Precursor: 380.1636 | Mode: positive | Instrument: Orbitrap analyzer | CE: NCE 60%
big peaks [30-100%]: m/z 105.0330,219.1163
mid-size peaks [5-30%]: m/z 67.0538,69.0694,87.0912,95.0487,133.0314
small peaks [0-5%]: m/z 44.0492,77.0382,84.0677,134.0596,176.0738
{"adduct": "[M+H]+", "formula": "C18H25N3O4S", "smiles": "O=C(NCC(=O)N1CCN(C2CCS(=O)(=O)CC2)CC1)c1ccccc1"}
